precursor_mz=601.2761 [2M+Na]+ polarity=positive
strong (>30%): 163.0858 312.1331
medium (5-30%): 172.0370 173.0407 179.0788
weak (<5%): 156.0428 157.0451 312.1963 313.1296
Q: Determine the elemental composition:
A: C15H19N3O3
Q: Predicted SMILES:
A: CCC(CC)C(=O)Nc1nonc1-c1ccc(OC)cc1
Q: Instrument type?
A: Bruker timsTOF Pro 2
Q: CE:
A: 60 eV
Q: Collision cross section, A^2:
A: 259.2
